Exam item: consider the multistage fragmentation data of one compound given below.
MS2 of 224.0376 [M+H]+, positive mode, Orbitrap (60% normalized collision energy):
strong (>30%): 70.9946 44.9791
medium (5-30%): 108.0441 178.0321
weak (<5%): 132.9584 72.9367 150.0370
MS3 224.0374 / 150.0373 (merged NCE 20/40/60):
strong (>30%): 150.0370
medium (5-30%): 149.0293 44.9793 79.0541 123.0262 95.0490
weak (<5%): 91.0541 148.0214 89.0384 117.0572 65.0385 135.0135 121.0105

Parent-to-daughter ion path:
C10H10NO3S+, minus C2H2O3 gives C8H8NS+
Question: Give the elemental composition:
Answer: C10H9NO3S
Question: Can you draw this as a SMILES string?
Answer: Cc1ccc(-c2nc(CC(=O)O)cs2)o1
